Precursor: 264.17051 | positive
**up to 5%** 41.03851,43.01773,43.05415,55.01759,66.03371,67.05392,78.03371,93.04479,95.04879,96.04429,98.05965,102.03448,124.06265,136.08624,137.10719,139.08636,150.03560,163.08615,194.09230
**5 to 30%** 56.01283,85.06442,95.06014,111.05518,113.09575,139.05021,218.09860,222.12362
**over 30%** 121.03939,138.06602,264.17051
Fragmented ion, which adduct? [M+H]+. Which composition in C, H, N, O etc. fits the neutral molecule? C14H21N3O2. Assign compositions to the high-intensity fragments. 222.12362 C11H16N3O2+; 138.06602 C6H8N3O+; 121.03939 C6H5N2O+. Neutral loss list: C3H6 (propene) to 222.12362. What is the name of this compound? N-(3-methyloxolan-3-yl)-6-[(propan-2-yl)amino]pyridine-3-carboxamide. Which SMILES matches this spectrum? C1OCCC1(C)NC(=O)c1ccc(NC(C)C)nc1. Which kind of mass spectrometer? Orbitrap ID-X. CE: merged NCE 20/45/60.
